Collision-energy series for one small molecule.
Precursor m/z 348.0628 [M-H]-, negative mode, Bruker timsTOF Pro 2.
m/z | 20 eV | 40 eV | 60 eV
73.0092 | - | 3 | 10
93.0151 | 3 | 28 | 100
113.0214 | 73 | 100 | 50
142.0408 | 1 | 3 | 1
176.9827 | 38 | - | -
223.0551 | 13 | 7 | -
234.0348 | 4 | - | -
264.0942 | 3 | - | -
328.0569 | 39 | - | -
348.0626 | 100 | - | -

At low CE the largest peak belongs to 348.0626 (C16H12F2N3O2S-); by high CE, 93.0151 (C6H2F-) is largest.
1. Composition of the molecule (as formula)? C16H13F2N3O2S
2. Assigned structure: N#Cc1ccc(NC2CC2)c(NS(=O)(=O)c2c(F)cccc2F)c1
